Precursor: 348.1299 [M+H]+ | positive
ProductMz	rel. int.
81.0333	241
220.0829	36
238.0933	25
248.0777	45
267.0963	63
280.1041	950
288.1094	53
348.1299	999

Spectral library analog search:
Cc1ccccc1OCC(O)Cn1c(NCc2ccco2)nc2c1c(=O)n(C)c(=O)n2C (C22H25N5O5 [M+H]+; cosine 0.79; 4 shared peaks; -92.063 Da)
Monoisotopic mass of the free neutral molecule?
347.1230
Candidate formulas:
C15H17N5O5 (-1.0 ppm), C10H17F4N5O4 (+2.8 ppm), C14H21NO9 (+2.9 ppm); 33 CHNOPSFCl formulas within 5 ppm
Suggest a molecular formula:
C15H17N5O5
Note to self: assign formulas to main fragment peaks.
288.1094 C13H14N5O3+, 280.1041 C11H14N5O4+, 248.0777 C10H10N5O3+, 220.0829 C9H10N5O2+, 81.0333 C5H5O+
Inferred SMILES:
COC(=O)Cn1c(NCc2ccco2)nc2c1c(=O)n(C)c(=O)n2C
MS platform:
Orbitrap ID-X
Collision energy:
NCE 15
